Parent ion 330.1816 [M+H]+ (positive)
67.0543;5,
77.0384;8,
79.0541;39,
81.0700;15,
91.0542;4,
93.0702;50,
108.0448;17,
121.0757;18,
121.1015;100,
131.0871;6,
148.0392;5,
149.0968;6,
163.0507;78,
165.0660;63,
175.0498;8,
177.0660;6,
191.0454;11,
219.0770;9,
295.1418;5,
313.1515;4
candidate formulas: C18H23N3O3 (+1.2 ppm), C16H28NO4P (-3.9 ppm), C18H23F4N (-7.1 ppm); 36 CHNOPSFCl formulas within 10 ppm
formula: C18H23N3O3
smiles: Cn1c(=O)oc2ccc(NC(=O)C3CC4CCCC(C3)C4N)cc21
instrument: Bruker timsTOF Pro 2
collision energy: 40 eV
ccs: 197.9
